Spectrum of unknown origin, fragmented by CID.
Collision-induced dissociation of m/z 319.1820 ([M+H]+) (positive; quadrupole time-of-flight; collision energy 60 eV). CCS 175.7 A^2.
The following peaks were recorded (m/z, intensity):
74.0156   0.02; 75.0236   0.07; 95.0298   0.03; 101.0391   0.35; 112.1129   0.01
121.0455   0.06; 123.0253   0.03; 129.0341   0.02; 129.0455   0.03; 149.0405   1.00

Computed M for [M+H]+: 319.1820 - 1.0073 = 318.1747
Candidate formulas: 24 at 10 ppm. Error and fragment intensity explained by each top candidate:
C11H23FN8S -1.0 ppm, 77%
C18H23FN2O2 +1.2 ppm, 100%
C15H24F2N2O3 -2.4 ppm, 77%
C21H22N2O +4.7 ppm, 93%
C18H26N2OS -5.8 ppm, 95%
The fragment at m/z 121.0455 argues against C18H26N2OS, since only C18H23FN2O2 gives a fit, namely C8H6F+.
Since C18H23FN2O2 explains more fragment intensity than any rival, it was chosen (+1.2 ppm, RDBE 8).
Annotated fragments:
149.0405 C9H6FO+, loss of C9H18N2O
121.0455 C8H6F+, loss of C10H18N2O2
101.0391 C8H5+, loss of C10H19FN2O2
Annotated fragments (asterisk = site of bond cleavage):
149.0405 *Cc1cc2cc(F)ccc2o1
Pretty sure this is 1-(3-ethyl-4-{[(5-fluoro-1-benzofuran-2-yl)methyl]amino}piperidin-1-yl)ethan-1-one, C18H23FN2O2, SMILES CCC1CN(C(C)=O)CCC1NCc1cc2cc(F)ccc2o1.
